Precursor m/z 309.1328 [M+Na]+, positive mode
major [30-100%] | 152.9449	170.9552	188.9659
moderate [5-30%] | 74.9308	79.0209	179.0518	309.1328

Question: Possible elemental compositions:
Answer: C10H21F3N4S (-1.1 ppm), C12H19FN4O3 (-1.9 ppm), C15H18N4O2 (+2.1 ppm), C15H26OS2 (+3.7 ppm), C12H22ClF3N2 (+4.3 ppm); 11 CHNOPSFCl formulas within 5 ppm
Question: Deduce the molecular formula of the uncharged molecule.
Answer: C15H18N4O2
Question: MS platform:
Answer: Orbitrap ID-X
Question: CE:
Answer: NCE 30
